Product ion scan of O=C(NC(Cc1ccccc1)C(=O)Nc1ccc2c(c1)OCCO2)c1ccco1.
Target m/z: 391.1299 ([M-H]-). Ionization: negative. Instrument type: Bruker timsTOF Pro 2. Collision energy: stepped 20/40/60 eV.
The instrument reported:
94.0293 (5) C5H4NO-
110.0249 (13) C5H4NO2-
122.0249 (25) C6H4NO2-
150.0198 (2) C7H4NO3-
150.0556 (3) C8H8NO2-
205.0606 (6) C10H9N2O3-
224.0718 (6) C14H10NO2-
232.0491 (2) C11H8N2O4-
250.0877 (4) C16H12NO2-
252.0671 (61) C15H10NO3-
280.0985 (98) C17H14NO3-
391.1304 (100) C22H19N2O5-
